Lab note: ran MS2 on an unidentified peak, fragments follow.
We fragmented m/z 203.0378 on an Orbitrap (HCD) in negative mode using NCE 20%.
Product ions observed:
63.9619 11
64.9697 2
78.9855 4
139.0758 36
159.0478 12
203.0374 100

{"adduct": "[M-H]-", "formula": "C8H12O4S", "groups": "carboxylic acid", "smiles": "O=C(O)C12CCC(C1)S(=O)(=O)CC2"}
